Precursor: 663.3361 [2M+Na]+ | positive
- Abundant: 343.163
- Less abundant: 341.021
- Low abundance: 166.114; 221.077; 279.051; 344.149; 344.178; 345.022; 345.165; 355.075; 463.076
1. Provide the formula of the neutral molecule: C17H24N2O4
2. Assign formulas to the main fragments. 343.163 C17H24N2NaO4+
3. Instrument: Bruker timsTOF Pro 2
4. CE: 40 eV
5. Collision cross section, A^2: 241.2
